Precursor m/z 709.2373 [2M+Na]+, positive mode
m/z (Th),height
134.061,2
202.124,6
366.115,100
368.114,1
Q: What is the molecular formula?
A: C19H21NO3S
Q: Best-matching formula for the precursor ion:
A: C38H42N2NaO6S2+
Q: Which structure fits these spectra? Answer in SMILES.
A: O=C(NC1CCCC1)c1ccccc1CS(=O)(=O)c1ccccc1
Q: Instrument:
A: Bruker timsTOF Pro 2
Q: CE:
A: stepped 20/40/60 eV
Q: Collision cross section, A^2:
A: 260.4
